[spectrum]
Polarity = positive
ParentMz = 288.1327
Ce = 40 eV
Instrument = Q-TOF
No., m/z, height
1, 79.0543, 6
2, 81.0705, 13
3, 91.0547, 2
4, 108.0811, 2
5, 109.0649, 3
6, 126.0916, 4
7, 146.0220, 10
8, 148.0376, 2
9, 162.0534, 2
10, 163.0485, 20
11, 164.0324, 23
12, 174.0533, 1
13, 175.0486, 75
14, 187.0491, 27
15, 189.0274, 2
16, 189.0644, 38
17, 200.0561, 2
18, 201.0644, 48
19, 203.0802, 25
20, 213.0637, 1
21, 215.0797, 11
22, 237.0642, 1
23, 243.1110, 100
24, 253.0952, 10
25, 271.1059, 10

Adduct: [M+H]+
Formula: C13H16F3N3O
Neutral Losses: CH3NO (formamide (or NH3 + CO)) to 243.1110
Smiles: FC(F)(F)c1ccnc(N2CC(C(N)=O)CCC2C)c1
